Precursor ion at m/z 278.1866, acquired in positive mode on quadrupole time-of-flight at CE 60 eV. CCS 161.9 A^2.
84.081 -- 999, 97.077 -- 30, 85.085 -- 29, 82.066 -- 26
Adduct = [M+H]+
Candidate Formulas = C15H23N3O2 (+1.1 ppm), C12H24FN3O3 (-3.1 ppm), C10H24ClN7 (+4.2 ppm); 8 CHNOPSFCl formulas within 10 ppm
Formula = C15H23N3O2
Fragments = 84.081 C5H10N+
Diagnostic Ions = 84.081 = tetrahydropyridinium (piperidine type)
Rdbe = 6
Smiles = Cc1cc(C)n(C2CCCN(C(=O)C3CCOC3)C2)n1
